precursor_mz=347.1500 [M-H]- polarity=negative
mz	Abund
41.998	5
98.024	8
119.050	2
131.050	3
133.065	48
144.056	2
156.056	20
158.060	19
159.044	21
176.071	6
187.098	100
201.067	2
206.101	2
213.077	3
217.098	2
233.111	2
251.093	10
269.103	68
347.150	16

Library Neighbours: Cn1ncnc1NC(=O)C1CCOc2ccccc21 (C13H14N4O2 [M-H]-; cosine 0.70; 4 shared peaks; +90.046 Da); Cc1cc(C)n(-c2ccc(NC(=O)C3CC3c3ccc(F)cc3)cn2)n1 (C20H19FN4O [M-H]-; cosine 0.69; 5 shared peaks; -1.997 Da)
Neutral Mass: 348.1586
Formula: C20H20N4O2
Fragments: 269.103 C14H13N4O2-, 251.093 C14H11N4O-, 187.098 C10H11N4-, 159.044 C10H7O2-, 158.060 C10H8NO-, 156.056 C9H6N3-, 133.065 C9H9O-, 98.024 C4H4NO2-
Groups: amide; ketone; benzene ring; pyridine; pyrazole
Smiles: c1ccccc1C(=O)CCC(=O)NCc1cccnc1-c1cnn(C)c1
Instrument: Orbitrap ID-X
Collision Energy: NCE 30%
